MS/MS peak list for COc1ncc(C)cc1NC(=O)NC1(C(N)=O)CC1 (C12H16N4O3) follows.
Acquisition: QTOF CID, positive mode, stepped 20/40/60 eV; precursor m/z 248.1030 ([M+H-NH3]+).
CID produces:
78.0339:83 94.0528:68 105.0449:116 138.0797:70 150.0430:451 165.0666:659 220.1089:999 248.1037:263
CCS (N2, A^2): 154.5
